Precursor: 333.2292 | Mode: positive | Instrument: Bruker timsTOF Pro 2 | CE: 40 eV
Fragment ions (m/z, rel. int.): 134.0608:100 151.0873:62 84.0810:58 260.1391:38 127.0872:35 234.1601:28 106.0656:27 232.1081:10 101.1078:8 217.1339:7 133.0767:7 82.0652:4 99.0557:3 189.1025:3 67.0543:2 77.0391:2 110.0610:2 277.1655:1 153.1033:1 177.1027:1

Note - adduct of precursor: [M+H]+. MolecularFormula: C18H28N4O2. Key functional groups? amide, urea, pyridine, piperidine. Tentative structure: Cc1ccc(CC(=O)NC2CCN(C(=O)NC(C)(C)C)CC2)cn1.
